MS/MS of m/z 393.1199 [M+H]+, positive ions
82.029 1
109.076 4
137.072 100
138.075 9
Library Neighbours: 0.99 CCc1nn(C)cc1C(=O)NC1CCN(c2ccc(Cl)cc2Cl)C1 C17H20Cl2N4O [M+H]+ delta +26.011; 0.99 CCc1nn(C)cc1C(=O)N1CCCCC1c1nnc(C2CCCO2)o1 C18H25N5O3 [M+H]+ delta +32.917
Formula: C18H18F2N4O2S
Fragments: 109.076 C6H9N2+
Rdbe: 11
Smiles: CCc1nn(C)cc1C(=O)Nc1nc(-c2ccc(OC(F)F)cc2)c(C)s1
Instrument: Bruker timsTOF Pro 2
Collision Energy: 40 eV
Ccs: 197.6
